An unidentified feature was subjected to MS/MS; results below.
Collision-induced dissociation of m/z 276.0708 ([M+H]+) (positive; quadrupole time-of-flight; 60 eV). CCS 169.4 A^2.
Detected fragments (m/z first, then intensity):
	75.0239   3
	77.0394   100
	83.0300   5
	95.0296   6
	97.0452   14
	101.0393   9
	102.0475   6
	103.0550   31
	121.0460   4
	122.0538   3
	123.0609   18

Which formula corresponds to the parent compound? C11H14FNO4S. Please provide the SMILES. Cc1cc(S(=O)(=O)N(C)CC(=O)O)cc(C)c1F.
